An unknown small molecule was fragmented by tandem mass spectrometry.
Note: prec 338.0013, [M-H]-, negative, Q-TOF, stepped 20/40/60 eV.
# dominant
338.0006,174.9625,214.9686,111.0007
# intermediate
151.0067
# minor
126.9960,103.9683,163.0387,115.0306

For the [M-H]- case the neutral comes to 338.0013 + 1.0073 = 339.0086 Da.
Taking C13H10ClN3O4S from the 109 candidates at 10 ppm (+1.5 ppm error, RDBE 10).
Which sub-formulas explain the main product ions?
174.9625 C6H4ClO2S-, loss of C7H5N3O2
111.0007 C6H4Cl-, loss of C7H5N3O4S
Output: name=4-chloro-N-[5-(2-methylfuran-3-yl)-1,3,4-oxadiazol-2-yl]benzene-1-sulfonamide; formula=C13H10ClN3O4S; smiles=Cc1occc1-c1nnc(NS(=O)(=O)c2ccc(Cl)cc2)o1
